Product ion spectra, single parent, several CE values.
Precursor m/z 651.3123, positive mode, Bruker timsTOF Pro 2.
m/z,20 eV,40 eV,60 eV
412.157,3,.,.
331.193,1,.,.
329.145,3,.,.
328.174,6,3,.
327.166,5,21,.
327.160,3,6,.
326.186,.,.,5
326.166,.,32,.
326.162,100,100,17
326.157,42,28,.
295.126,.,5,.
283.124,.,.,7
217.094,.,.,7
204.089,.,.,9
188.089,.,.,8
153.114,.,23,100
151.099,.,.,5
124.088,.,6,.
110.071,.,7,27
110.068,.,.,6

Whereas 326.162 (C17H20N5O2+) is the most intense fragment under gentle conditions, 153.114 (C7H13N4+) prevails under harsh ones.
Question: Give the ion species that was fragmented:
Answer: [2M+H]+
Question: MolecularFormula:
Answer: C17H19N5O2
Question: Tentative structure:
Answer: C1CCn2c1nnc2CN(C)C(=O)C1CC(=O)Nc2ccccc21
